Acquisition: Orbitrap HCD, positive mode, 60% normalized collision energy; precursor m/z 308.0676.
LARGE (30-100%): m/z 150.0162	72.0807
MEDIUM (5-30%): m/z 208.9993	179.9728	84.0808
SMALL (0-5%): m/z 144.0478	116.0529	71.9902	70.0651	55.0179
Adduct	[M+H]+
Formula	C11H12F3N3O2S
Fragments	208.9993 C6H4F3N2OS+, 84.0808 C5H10N+, 72.0807 C4H10N+
Diagnostic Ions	70.0651 = pyrrolinium (proline/pyrrolidine immonium)
Smiles	C1CCCN1C(=O)CSc1nc(=O)cc(C(F)(F)F)[nH]1
